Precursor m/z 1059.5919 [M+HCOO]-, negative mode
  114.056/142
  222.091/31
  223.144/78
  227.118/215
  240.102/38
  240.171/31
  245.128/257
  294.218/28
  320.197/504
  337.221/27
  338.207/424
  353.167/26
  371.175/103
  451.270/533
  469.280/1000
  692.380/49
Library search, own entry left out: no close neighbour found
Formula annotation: C58H78N8O8
Fragment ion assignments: 320.197 C17H26N3O3-, 240.171 C12H22N3O2-, 223.144 C12H19N2O2-
Sum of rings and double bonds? 24
Identify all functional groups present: amide; secondary amine; benzene ring; pyrrolidine; alkyne
Canonical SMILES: c1ccc2c(c1)C(NC(=O)C1CCCN1C(=O)C(NC(=O)C(C)NC)C1CCCCC1)C(OCC#CC#CCOC1Cc3ccccc3C1NC(=O)C1CCCN1C(=O)C(NC(=O)C(C)NC)C1CCCCC1)C2
MS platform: Orbitrap ID-X
CE: 20% (normalized)
